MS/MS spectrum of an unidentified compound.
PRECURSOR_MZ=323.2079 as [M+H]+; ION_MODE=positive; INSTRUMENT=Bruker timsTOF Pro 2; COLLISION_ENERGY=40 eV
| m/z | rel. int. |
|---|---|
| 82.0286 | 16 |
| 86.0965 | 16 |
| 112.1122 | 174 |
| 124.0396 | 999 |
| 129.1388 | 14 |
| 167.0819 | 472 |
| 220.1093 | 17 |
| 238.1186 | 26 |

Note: [M+H]+ assumed; M = 323.2079 - 1.0073 = 322.2006 Da.
Of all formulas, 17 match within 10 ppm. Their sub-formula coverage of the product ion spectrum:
C16H26N4O3 +0.4 ppm, 100%
C9H26N10OS -1.7 ppm, 42%
C11H27ClN8O +3.1 ppm, 99%
C12H22N10O +8.7 ppm, 100%
Fragment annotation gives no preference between C16H26N4O3 and C12H22N10O; C16H26N4O3 is the formula (+0.4 ppm, RDBE 6).
Observed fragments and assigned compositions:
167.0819 C8H11N2O2+, loss of C8H16N2O
124.0396 C6H6NO2+, loss of C10H21N3O
112.1122 C7H14N+, loss of C9H13N3O3
Result: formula C16H26N4O3, SMILES Cc1nc(C(=O)NC(C)C(=O)NCCN2CCCCC2)c(C)o1
